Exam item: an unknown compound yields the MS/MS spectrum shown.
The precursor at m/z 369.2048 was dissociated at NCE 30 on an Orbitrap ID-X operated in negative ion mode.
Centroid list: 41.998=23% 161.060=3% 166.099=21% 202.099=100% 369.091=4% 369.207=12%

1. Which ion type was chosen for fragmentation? [M-H]-
2. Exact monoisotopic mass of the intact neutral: 370.2117
3. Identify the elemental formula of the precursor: C19H25N6O2-
4. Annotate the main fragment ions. 202.099 C11H12N3O-, 166.099 C8H12N3O-, 41.998 CNO-
5. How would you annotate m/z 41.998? CNO-
6. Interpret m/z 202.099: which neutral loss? C8H13N3O
7. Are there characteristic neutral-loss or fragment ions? 41.998 = cyanate
8. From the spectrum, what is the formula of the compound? C19H26N6O2
9. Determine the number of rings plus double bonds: 10
10. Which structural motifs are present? amide; lactam; pyrazole
11. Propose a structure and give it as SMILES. Cc1nn(C)c(C)c1CC(=O)NC1CC(=O)N(C2CC2)C1c1ccnn1C
